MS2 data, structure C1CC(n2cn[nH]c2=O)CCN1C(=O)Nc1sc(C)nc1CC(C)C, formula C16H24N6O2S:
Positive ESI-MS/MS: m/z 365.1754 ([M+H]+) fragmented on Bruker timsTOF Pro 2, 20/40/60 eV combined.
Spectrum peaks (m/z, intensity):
197.0753, 100;
169.1092, 13;
125.0174, 11;
154.0202, 10;
126.0250, 8;
365.1759, 4;
195.0884, 2
